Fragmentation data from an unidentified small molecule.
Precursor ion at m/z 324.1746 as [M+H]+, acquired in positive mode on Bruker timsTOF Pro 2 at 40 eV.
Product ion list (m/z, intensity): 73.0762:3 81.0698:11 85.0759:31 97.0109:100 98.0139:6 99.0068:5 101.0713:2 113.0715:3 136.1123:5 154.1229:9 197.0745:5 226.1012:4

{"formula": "C16H25N3O2S", "groups": "amide, secondary amine, tertiary amine, thiophene", "smiles": "O=C(CN1CCNCCC12CCOCC2)NCc1cccs1"}
